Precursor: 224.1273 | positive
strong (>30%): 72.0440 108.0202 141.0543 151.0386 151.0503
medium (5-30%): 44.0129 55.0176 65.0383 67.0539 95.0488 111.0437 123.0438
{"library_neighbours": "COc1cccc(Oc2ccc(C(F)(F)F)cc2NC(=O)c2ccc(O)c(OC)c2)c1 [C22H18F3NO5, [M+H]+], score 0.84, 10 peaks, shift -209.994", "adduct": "[M+H]+", "formula": "C12H17NO3", "fragments": "151.0386 C8H7O3+; 123.0438 C7H7O2+; 108.0202 C6H4O2+; 95.0488 C6H7O+; 72.0440 C3H6NO+; 67.0539 C5H7+; 65.0383 C5H5+; 55.0176 C3H3O+", "smiles": "CCN(CC)C(=O)c1ccc(O)c(OC)c1", "name": "Ethamivan", "instrument": "Orbitrap ID-X", "collision_energy": "NCE 60%"}
